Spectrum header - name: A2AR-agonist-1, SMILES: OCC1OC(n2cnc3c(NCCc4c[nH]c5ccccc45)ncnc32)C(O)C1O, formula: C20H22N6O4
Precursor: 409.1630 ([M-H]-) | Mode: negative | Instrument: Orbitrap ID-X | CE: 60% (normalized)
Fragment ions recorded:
质荷比  相对强度
134.0468  999
277.1201  76
146.0469  33
